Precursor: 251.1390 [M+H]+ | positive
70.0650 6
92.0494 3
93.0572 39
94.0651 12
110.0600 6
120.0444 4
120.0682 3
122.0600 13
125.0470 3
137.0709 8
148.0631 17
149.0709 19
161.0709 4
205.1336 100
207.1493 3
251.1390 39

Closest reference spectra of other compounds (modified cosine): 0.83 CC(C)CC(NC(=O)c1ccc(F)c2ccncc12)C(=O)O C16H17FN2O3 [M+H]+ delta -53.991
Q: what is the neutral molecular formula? C13H18N2O3
Molecular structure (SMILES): C(C(C)C)C(NC(=O)c1cncc(C)c1)C(=O)O
MS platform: Orbitrap ID-X, MSn scans merged into one pseudo-MS2
CE: NCE 20/30/40/60 merged
